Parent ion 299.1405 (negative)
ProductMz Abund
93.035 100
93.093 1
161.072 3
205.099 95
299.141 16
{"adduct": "[M-H]-", "neutral_mass": "300.1474", "formula": "C17H20N2O3", "precursor_ion": "C17H19N2O3-", "fragments": "205.099 C11H13N2O2-; 161.072 C9H9N2O-; 93.035 C6H5O-", "smiles": "Cc1cc(=O)c(C(=O)NC(C)C(C)Oc2ccccc2)c[nH]1", "name": "6-methyl-4-oxo-N-(3-phenoxybutan-2-yl)-1,4-dihydropyridine-3-carboxamide", "instrument": "Bruker timsTOF Pro 2", "collision_energy": "20 eV", "ccs": "178.2"}
